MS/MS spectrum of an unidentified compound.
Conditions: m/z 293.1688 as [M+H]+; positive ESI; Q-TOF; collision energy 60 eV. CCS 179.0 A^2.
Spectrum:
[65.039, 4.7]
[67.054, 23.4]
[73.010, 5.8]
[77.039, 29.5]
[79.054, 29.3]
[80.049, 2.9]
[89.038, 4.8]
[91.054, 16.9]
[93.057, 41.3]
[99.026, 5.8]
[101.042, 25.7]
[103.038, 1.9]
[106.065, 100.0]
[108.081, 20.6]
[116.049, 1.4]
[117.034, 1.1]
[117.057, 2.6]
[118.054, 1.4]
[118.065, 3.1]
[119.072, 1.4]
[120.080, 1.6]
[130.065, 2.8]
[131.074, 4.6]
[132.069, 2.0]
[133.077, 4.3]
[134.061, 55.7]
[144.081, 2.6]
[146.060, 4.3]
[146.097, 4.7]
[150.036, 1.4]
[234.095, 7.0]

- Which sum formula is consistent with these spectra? C16H24N2OS
- Proposed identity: 2-methyl-N-(propan-2-yl)-4-[(thian-4-yl)amino]benzamide
- SMILES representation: Cc1cc(NC2CCSCC2)ccc1C(=O)NC(C)C
